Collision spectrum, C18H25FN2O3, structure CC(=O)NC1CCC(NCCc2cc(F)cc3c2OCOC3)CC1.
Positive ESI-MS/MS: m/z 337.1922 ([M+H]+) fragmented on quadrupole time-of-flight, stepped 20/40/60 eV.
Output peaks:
77.0397   4% / 81.0711   5% / 98.0976   4% / 103.0552   9% / 123.0614   26% / 140.1078   3% / 151.0564   83% / 168.0826   2% / 307.1827   100% / 337.1927   81%
